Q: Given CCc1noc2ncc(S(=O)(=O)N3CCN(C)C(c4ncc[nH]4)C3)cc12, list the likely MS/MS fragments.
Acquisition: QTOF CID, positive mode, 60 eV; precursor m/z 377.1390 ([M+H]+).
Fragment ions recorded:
m/e:
97.076,69.045,82.053,96.068,83.060,70.065,122.072,81.045
INTENSITY:
100,37,13,6,6,4,3,3
